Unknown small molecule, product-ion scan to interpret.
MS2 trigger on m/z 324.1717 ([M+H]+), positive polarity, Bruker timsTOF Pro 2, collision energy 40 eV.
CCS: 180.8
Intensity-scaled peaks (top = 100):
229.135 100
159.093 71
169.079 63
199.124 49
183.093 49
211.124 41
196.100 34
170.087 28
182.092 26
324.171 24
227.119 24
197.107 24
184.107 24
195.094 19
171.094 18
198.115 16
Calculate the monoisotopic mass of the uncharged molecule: 323.1634
Deduce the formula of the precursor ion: C19H22N3O2+
Peak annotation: 229.135 C14H17N2O+; 199.124 C13H15N2+; 183.093 C12H11N2+; 169.079 C11H9N2+; 159.093 C10H11N2+
Can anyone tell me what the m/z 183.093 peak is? C12H11N2+
What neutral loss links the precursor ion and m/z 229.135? C5H5NO
What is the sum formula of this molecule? C19H21N3O2
What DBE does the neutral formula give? 11
Substructure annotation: amide; benzene ring; pyrazole; alkyne
Any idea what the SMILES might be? c1ccc(C)c(-n2nccc2C2OCCC2C(=O)NCC#CC)c1
Compound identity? (2S,3S)-N-(but-2-yn-1-yl)-2-[1-(2-methylphenyl)-1H-pyrazol-5-yl]oxolane-3-carboxamide
